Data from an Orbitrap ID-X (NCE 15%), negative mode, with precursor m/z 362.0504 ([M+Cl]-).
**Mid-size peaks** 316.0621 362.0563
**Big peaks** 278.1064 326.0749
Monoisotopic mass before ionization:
327.0824
Candidate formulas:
C12H17N5O2S2 (-4.2 ppm), C10H16F2N3O5P (+4.4 ppm), C19H15ClFNO (-5.0 ppm); 37 CHNOPSFCl formulas within 5 ppm
Candidate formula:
C12H17N5O2S2
Candidate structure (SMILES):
COCCc1nsc(NC(C)CNC(=O)c2ccsn2)n1
